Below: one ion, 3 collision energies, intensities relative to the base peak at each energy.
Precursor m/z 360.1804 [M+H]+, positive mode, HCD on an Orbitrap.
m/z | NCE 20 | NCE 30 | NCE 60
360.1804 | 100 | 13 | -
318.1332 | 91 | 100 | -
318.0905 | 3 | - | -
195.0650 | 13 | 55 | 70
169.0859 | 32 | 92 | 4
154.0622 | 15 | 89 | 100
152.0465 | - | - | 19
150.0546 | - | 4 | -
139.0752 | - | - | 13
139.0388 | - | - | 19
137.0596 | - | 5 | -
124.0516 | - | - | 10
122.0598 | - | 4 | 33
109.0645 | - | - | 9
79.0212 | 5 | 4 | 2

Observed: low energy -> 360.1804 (C20H26NO5+) base peak; high energy -> 154.0622 (C8H10O3+) base peak.
Give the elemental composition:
C20H25NO5
Can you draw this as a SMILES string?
COc1cc(C(=O)Nc2cc(C)c(O)cc2C(C)C)cc(OC)c1OC
